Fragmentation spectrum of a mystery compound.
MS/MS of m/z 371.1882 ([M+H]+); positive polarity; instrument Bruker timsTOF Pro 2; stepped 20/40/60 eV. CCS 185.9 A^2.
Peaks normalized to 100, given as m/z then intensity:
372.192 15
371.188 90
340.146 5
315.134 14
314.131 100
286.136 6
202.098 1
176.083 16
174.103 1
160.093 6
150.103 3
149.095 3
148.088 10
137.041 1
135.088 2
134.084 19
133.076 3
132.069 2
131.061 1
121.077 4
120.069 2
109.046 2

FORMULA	C20H23FN4O2
SMILES	CN1CCN(c2cc(CNC(=O)C3Cc4cc(F)ccc4O3)ccn2)CC1
